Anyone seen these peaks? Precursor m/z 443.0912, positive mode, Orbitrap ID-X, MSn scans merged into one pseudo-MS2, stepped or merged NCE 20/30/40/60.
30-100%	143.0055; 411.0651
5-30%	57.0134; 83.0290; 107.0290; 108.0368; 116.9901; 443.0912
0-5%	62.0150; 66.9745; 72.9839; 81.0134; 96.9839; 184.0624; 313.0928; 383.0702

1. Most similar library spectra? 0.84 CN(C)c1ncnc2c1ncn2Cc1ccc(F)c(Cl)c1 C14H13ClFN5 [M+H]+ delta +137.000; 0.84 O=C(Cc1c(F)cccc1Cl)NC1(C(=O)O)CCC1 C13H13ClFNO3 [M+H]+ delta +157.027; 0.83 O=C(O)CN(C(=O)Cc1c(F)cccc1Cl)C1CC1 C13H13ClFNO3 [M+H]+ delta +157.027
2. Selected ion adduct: [M+H]+
3. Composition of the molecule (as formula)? C21H16ClFN4O4
4. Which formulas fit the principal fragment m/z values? 411.0651 C20H13ClFN4O3+; 143.0055 C7H5ClF+; 107.0290 C7H4F+
5. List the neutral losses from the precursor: CH4O (methanol) to 411.0651
6. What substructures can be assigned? ester, methoxy, benzene ring, aryl fluoride, aryl chloride
7. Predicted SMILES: COC(=O)c1cccc(-n2ccn3c(=O)n(Cc4c(F)cccc4Cl)nc3c2=O)c1C
